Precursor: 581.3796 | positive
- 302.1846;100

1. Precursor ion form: [2M+Na]+
2. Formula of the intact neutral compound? C15H25N3O2
3. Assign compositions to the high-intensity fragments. 302.1846 C15H25N3NaO2+
4. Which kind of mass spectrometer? Bruker timsTOF Pro 2
5. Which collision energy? 20 eV
6. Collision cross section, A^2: 247.6
